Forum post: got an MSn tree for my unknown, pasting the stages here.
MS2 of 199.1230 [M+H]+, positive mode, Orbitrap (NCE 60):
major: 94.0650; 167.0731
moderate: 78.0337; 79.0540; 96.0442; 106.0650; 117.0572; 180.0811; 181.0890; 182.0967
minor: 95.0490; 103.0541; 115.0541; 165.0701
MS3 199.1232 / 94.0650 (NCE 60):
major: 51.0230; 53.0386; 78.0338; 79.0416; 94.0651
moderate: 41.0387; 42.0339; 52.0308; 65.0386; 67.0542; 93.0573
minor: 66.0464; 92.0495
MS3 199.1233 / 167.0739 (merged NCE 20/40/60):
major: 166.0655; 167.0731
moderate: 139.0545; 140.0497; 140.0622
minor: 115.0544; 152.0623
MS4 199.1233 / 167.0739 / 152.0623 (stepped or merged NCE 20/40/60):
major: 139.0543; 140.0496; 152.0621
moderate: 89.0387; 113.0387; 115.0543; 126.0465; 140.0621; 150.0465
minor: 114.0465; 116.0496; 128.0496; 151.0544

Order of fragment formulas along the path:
C13H15N2+, minus C7H7N gives C6H8N+
C13H15N2+, minus CH6N gives C12H9N+, minus HN gives C12H8+
Molecular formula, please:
C13H14N2
Chemical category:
Organic nitrogen compounds > Organonitrogen compounds > Amines
Structural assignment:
NC(Cc1ccccn1)c1ccccc1
What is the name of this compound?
Lanicemine
